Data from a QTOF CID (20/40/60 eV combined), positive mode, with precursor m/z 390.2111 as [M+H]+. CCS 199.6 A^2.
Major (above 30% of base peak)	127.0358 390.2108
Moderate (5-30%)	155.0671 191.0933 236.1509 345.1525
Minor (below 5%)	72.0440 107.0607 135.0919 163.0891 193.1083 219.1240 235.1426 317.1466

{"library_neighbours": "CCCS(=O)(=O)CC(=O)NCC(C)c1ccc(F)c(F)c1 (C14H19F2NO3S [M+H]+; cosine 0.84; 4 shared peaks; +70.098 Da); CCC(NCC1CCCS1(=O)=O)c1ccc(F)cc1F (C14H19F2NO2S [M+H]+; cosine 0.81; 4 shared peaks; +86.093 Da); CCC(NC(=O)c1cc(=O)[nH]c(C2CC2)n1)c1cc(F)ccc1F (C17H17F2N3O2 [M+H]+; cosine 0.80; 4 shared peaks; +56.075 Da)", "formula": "C20H25F2N5O", "smiles": "CCC(c1ccc(F)cc1F)N1CCN(c2ccc(C(=O)N(C)C)nn2)CC1", "name": "6-{4-[1-(2,4-difluorophenyl)propyl]piperazin-1-yl}-N,N-dimethylpyridazine-3-carboxamide"}
